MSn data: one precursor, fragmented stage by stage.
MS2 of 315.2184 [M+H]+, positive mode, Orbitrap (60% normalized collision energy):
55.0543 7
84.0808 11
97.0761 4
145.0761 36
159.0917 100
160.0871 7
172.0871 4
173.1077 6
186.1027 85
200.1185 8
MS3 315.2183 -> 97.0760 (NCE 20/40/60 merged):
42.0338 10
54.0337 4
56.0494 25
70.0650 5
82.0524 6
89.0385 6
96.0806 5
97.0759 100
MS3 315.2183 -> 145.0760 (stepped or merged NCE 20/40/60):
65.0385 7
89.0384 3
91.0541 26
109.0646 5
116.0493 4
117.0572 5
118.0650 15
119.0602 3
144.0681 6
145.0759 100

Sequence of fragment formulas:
C18H27N4O+ -(C13H18N2O)-> C5H9N2+
C18H27N4O+ -(C9H18N2O)-> C9H9N2+
Formula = C18H26N4O
Smiles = Cc1ccc2ncnc(N3CCN(CC(C)(C)O)CC3C)c2c1
